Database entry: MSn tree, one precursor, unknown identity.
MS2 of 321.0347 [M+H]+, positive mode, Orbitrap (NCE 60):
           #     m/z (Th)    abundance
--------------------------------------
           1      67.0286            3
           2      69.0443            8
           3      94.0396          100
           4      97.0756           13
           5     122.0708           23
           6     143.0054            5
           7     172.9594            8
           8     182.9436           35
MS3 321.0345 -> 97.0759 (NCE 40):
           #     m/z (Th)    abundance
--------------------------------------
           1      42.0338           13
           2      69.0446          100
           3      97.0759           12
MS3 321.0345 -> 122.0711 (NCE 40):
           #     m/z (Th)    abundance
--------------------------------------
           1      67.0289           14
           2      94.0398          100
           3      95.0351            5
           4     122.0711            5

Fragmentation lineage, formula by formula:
C13H14BrN4O+ -(C8H5BrN2O)-> C5H9N2+
C13H14BrN4O+ -(C7H6BrNO)-> C6H8N3+
Question: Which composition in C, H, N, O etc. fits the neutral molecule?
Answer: C13H13BrN4O
Question: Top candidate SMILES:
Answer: CCn1cc(C=NNC(=O)c2ccc(Br)cc2)cn1
